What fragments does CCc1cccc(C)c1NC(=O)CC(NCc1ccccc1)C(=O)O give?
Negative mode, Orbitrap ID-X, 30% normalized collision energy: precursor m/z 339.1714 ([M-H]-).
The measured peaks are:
mass,Abund,annotation
132.0811,19,C9H10N-
134.0968,60,C9H12N-
162.0551,14,C9H8NO2-
188.1071,100,C12H14NO-
216.1021,20,C13H14NO2-
232.0969,90,C13H14NO3-
279.1492,52,C18H19N2O-
339.1705,28,C20H23N2O3-
